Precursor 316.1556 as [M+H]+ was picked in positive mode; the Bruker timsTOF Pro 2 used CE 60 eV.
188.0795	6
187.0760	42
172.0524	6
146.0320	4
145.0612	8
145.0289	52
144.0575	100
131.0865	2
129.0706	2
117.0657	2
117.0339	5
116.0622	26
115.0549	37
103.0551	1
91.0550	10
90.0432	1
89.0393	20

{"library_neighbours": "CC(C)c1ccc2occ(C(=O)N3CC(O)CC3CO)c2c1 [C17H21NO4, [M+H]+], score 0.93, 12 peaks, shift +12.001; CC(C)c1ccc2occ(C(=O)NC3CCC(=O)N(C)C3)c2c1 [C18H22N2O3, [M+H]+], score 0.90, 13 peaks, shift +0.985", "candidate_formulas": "C19H17N5 (-0.2 ppm), C12H23F2NO6 (-3.2 ppm), C18H21NO4 (+4.0 ppm), C10H25N3O6S (+6.1 ppm); 34 CHNOPSFCl formulas within 10 ppm", "formula": "C18H21NO4", "smiles": "CC(C)c1ccc2occ(C(=O)N3CCC(C(=O)O)CC3)c2c1"}
